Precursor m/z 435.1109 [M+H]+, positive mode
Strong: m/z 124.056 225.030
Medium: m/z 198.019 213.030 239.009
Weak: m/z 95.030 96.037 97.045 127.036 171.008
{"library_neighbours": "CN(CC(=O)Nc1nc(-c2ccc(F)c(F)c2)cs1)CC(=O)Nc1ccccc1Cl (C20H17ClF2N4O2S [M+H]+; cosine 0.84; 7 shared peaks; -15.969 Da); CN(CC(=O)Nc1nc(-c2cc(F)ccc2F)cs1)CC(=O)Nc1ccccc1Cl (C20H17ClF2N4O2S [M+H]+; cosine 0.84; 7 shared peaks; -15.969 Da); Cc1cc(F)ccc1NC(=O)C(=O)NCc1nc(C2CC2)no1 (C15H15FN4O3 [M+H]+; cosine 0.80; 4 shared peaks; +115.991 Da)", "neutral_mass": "434.1024", "formula": "C20H17F3N4O2S", "fragments": "239.009 C10H5F2N2OS+; 198.019 C9H6F2NS+", "rdbe": "13", "smiles": "Fc1cccc(NC(=O)CN(C)CC(=O)Nc2nc(-c3cc(F)ccc3F)cs2)c1", "instrument": "Bruker timsTOF Pro 2", "collision_energy": "60 eV", "ccs": "199.7"}
